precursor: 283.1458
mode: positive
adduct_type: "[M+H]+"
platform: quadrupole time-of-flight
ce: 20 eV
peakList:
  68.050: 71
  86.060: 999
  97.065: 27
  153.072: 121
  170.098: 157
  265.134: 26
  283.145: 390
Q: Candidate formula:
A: C14H19FN2O3
Q: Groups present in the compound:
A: amide; alcohol; methoxy; secondary amine; benzene ring; pyrrolidine; aryl fluoride
Q: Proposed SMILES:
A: COc1ccc(CCNC(=O)C2CC(O)CN2)cc1F
